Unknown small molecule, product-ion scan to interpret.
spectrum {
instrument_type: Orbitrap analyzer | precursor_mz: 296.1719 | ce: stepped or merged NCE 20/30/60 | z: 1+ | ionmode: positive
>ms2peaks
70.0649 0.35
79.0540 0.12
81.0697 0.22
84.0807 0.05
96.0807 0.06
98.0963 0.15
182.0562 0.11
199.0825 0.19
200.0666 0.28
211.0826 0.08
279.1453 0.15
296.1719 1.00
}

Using [M+H]+, the arithmetic 296.1719 - 1.0073 gives 295.1646 Da for M.
There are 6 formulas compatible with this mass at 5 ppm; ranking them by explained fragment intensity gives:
C13H21N5O3 +0.6 ppm, 84%
C11H23F2N5S +1.4 ppm, 84%
C13H29NO2S2 +2.2 ppm, 55%
Fragment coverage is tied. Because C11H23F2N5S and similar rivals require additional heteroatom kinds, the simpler C13H21N5O3 is chosen (+0.6 ppm; RDBE 6).
Assigned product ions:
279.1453 C13H19N4O3+, loss of ammonia (H3N)
199.0825 C7H11N4O3+, loss of C6H11N
98.0963 C6H12N+, loss of C7H10N4O3
81.0697 C6H9+, loss of C7H13N5O3
70.0649 C4H8N+, loss of C9H14N4O3; pyrrolinium (proline/pyrrolidine immonium)
What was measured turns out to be CCCc1[nH]nc(C(=O)N2CC(CN)CC2C)c1[N+](=O)[O-], i.e. C13H21N5O3.
